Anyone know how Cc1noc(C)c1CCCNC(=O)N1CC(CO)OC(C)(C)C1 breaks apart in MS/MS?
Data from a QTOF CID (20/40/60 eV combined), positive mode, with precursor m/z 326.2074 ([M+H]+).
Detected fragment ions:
abundant [over 30%]:
146.118 [C7H16NO2+]; 326.208 [C16H28N3O4+]
less abundant [5 to 30%]:
84.082 [C5H10N+]; 98.097 [C6H12N+]; 110.097 [C7H12N+]; 128.108 [C7H14NO+]; 155.118 [C8H15N2O+]
low abundance [up to 5%]:
82.066 [C5H8N+]; 86.097 [C5H12N+]; 172.097 [C8H14NO3+]; 181.098 [C9H13N2O2+]; 254.151 [C12H20N3O3+]; 308.198 [C16H26N3O3+]
Collision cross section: 168.6
